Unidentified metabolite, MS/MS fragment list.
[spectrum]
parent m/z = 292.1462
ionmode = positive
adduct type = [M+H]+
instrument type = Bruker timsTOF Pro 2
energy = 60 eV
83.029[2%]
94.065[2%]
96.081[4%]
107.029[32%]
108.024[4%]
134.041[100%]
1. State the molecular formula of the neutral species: C15H18FN3O2
2. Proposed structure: N#Cc1ccc(F)cc1CN1CCCC(O)(CC(N)=O)C1
